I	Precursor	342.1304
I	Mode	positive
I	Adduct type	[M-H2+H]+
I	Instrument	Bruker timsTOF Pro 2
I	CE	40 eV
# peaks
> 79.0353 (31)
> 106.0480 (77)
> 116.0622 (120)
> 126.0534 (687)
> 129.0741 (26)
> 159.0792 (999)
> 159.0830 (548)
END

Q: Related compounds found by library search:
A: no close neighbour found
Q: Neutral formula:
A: C17H20F3NO3
Q: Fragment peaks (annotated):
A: 159.0792 C11H11O+; 126.0534 C4H7F3N+; 116.0622 C9H8+; 106.0480 C4H6F2N+; 79.0353 C3H5F2+
Q: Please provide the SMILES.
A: COCC(C)(NC(=O)Cc1coc2cc(C)c(C)cc12)C(F)(F)F
